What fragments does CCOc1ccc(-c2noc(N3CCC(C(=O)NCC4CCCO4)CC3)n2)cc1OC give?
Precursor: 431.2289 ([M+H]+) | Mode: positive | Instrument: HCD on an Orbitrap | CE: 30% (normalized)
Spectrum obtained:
over 30%: 112.0752 [C6H10NO+]
5 to 30%: 84.0803 [C5H10N+] 239.1382
